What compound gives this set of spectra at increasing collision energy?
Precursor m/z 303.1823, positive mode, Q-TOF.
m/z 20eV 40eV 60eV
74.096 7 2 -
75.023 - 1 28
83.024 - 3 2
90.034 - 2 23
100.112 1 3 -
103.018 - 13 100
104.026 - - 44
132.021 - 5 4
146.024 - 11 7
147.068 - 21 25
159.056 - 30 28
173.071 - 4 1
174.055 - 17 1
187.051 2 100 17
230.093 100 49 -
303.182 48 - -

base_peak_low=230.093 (C12H12N3O2+); base_peak_high=103.018 (C7H3O+)
Which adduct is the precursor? [M+H]+. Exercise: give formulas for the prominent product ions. 230.093 C12H12N3O2+; 187.051 C10H7N2O2+; 159.056 C9H7N2O+; 103.018 C7H3O+; 90.034 C6H4N+; 75.023 C6H3+. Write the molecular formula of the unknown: C16H22N4O2. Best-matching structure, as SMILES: CCN(CC)CCNC(=O)c1ccc(-c2nc(C)no2)cc1. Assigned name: N-[2-(diethylamino)ethyl]-4-(3-methyl-1,2,4-oxadiazol-5-yl)benzamide.
